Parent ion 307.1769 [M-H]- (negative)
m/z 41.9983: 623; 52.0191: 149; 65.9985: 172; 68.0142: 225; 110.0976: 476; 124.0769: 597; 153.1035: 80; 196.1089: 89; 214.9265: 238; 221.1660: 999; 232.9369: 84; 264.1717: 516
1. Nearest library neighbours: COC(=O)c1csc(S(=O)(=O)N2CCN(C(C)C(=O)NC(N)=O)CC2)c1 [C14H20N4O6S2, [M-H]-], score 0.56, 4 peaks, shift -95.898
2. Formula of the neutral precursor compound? C15H24N4O3
3. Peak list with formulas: 196.1089 C9H14N3O2-, 153.1035 C8H13N2O-, 124.0769 C7H10NO-, 68.0142 C3H2NO-, 65.9985 C3NO-, 52.0191 C3H2N-, 41.9983 CNO-
4. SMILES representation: CC(C)(C)n1cc(CNC(=O)NCC2CCC2)c(=O)[nH]c1=O
5. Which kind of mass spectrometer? Orbitrap ID-X, MSn scans merged into one pseudo-MS2
6. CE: stepped or merged NCE 15/20/40/60
